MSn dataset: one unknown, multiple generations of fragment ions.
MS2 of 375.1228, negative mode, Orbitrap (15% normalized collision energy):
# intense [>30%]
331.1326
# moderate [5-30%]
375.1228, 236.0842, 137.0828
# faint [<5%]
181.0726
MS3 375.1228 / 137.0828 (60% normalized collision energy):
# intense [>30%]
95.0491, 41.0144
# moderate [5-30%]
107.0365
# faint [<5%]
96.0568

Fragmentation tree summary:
C18H20ClN4O3-, minus C12H11ClO3 gives C6H9N4-
Ionized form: [M-H]-. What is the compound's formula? C18H21ClN4O3. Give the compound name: 7-[4-(4-chlorophenyl)-3-methylbutanoyl]-3-methyl-5H,6H,7H,8H-[1,2,4]triazolo[4,3-a]pyrazine-6-carboxylic acid. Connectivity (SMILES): n1nc2n(c1C)CC(C(=O)O)N(C(=O)CC(C)Cc1ccc(Cl)cc1)C2.
